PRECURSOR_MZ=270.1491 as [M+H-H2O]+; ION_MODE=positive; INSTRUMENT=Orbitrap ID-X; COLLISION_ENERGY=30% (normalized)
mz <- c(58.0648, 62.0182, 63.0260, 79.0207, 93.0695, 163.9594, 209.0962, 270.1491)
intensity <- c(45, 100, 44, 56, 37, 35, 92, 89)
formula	C17H21NO3
rdbe	8
np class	Alkaloids > Tyrosine alkaloids > Amarylidaceae alkaloids
name	Epigalantamine
smiles	COc1ccc2c3c1OC1CC(O)C=CC31CCN(C)C2
main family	Amaryllidaceae
